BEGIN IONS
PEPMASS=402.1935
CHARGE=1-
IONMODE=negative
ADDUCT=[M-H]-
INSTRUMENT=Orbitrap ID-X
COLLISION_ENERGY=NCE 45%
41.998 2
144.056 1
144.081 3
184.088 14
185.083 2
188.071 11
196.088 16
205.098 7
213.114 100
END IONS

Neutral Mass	403.2008
Precursor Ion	C23H24N5O2-
Fragments	213.114 C12H13N4-; 205.098 C11H13N2O2-; 196.088 C12H10N3-; 188.071 C11H10NO2-; 184.088 C11H10N3-
Diagnostic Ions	41.998 = cyanate
Formula	C23H25N5O2
Rdbe	14
Groups	amide, benzene ring, pyrrolidine
Smiles	Cc1cc(C)cc(C(=O)NCC(=O)N2CCCC2c2nc(-c3ccccc3)n[nH]2)c1
Name	3,5-dimethyl-N-{2-oxo-2-[2-(3-phenyl-1H-1,2,4-triazol-5-yl)pyrrolidin-1-yl]ethyl}benzamide
